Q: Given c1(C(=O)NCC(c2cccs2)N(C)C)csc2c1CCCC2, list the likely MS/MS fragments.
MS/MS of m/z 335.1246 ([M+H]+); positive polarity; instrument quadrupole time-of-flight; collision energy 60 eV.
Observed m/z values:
165.0374(1000) [C9H9OS+] 137.0424(477) [C8H9S+] 97.0108(310) [C5H5S+] 103.0543(281) 135.0265(159) [C8H7S+] 91.0543(114) 104.0617(110) 77.0385(72) 134.0062(56) [C7H4NS+] 167.0326(51) 109.0104(50) [C6H5S+] 122.0195(48) [C7H6S+]
CCS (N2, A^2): 182.1
